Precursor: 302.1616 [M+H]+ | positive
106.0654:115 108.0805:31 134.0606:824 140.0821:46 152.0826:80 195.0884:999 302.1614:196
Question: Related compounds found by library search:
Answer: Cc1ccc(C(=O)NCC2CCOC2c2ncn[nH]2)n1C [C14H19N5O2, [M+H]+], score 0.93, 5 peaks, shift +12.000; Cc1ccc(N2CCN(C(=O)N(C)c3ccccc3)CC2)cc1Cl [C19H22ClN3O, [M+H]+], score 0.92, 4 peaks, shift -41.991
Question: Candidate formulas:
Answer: C15H19N5O2 (+1.5 ppm), C15H27NOS2 (+3.0 ppm), C12H23ClF3N3 (+3.5 ppm), C14H24ClN3O2 (-4.6 ppm), C9H21F2N5O4 (-6.1 ppm); 23 CHNOPSFCl formulas within 10 ppm
Question: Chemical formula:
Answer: C15H19N5O2
Question: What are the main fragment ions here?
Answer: 195.0884 C8H11N4O2+, 134.0606 C8H8NO+, 106.0654 C7H8N+
Question: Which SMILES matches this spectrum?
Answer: O=C(NCC1CCOC1c1ncn[nH]1)c1cccn1C1CC1
Question: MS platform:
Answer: Bruker timsTOF Pro 2
Question: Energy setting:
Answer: 20 eV
Question: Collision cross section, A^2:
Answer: 169.8
